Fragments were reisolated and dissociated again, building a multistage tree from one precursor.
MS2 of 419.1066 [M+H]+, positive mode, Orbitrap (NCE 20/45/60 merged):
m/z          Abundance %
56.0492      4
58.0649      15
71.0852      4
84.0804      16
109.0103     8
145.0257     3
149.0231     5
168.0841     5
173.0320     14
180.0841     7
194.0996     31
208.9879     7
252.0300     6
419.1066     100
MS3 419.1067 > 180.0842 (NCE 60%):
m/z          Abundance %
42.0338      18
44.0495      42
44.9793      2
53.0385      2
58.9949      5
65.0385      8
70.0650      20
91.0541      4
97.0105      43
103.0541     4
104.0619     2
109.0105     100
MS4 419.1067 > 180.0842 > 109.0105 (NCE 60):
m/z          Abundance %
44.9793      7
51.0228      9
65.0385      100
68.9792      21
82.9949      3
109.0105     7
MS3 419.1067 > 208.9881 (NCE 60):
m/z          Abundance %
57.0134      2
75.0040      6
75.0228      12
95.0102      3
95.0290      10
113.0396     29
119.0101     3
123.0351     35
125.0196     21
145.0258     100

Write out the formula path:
C18H22F3N2O2S2+ -(C8H8F3NO2S)-> C10H14NS+ -(C4H9N)-> C6H5S+
C18H22F3N2O2S2+ -(C11H18N2S)-> C7H4F3O2S+
Determine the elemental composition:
C18H21F3N2O2S2
Best-matching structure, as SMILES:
N1(CCNS(=O)(=O)c2ccc(C(F)(F)F)cc2)CCC(c2cccs2)CC1
